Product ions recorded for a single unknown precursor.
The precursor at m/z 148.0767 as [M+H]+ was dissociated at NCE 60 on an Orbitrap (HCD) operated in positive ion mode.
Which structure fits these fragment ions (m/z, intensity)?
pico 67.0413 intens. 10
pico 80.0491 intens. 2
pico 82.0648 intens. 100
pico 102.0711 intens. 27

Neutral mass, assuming [M+H]+: 148.0767 - 1.0073 = 147.0694 Da.
Within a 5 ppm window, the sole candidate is C6H10FNO2 (error -0.9 ppm, RDBE 2).
Annotated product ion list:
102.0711 C5H9FN+, loss of formic acid (or H2O + CO) (CH2O2)
82.0648 C5H8N+, loss of CH3FO2
67.0413 C4H5N+, loss of C2H6FO2
The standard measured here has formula C6H10FNO2 and structure CN1CC(F)CC1C(=O)O.
